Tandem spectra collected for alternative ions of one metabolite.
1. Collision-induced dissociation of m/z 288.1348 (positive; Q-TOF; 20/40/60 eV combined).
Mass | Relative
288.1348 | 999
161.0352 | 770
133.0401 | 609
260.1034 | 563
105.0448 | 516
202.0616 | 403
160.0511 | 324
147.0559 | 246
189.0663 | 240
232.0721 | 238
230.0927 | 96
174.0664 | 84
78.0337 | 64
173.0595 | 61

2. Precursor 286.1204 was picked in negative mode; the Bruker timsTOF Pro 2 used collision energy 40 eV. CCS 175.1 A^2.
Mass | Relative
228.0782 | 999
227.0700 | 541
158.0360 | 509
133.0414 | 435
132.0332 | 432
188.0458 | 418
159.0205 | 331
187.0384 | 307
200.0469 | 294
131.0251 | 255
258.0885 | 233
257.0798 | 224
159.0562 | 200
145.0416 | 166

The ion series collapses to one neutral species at 287.1275 from 288.1348 as [M+H]+, 287.1277 from 286.1204 as [M-H]-.
formula: C15H17N3O3
fragments: from the [M-H]- precursor, 228.0782 C12H10N3O2-; 188.0458 C9H6N3O2-; 158.0360 C8H4N3O-; 133.0414 C7H5N2O-; 132.0332 C7H4N2O-
smiles: CCOc1nc2cc(C(=O)N3CCC34COC4)ccc2[nH]1
